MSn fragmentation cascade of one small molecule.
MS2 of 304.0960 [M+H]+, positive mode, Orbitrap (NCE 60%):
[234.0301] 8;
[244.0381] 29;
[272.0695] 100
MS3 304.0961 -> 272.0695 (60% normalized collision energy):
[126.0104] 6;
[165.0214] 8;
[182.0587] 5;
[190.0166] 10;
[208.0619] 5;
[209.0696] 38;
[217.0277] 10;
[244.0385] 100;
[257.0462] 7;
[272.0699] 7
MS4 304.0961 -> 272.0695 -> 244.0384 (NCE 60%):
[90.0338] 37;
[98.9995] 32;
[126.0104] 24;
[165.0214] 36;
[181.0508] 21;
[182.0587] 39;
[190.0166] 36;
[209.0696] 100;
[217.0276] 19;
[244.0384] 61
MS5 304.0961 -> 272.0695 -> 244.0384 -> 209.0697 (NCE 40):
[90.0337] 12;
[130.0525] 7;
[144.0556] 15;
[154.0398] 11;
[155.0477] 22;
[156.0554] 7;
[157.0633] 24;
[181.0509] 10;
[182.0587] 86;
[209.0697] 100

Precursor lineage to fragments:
C14H15ClN5O+ -(CH4O)-> C13H11ClN5+ -(C2H4)-> C11H7ClN5+ -(Cl)-> C11H7N5+
Formula: C14H14ClN5O
Tentative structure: CCn1cnc2c(Nc3cc(Cl)ccc3OC)ncnc21
Proper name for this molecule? N-(5-chloro-2-methoxyphenyl)-9-ethyl-9H-purin-6-amine
